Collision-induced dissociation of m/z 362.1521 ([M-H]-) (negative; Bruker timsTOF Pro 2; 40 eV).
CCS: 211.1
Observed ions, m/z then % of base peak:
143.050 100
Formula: C21H21N3O3
Name: N-{4-[(carbamoylamino)methyl]phenyl}-2-(naphthalen-1-yloxy)propanamide
Smiles: CC(Oc1cccc2ccccc12)C(=O)Nc1ccc(CNC(N)=O)cc1
